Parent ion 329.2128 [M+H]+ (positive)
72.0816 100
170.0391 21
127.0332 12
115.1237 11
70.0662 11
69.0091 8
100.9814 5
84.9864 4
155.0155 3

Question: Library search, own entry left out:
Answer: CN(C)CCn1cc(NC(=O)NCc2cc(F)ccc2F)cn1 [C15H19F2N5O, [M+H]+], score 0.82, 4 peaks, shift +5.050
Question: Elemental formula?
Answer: C14H28N6OS
Question: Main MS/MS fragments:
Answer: 170.0391 C6H8N3OS+, 127.0332 C5H7N2S+, 115.1237 C6H15N2+, 84.9864 C2HN2S+, 72.0816 C4H10N+, 70.0662 C4H8N+
Question: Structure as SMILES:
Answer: CC(C)c1nnc(NC(=O)N(CCN(C)C)CCN(C)C)s1
Question: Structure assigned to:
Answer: 3,3-bis[2-(dimethylamino)ethyl]-1-[5-(propan-2-yl)-1,3,4-thiadiazol-2-yl]urea
Question: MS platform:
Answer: Bruker timsTOF Pro 2
Question: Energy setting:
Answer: 60 eV
Question: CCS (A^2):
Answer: 183.2
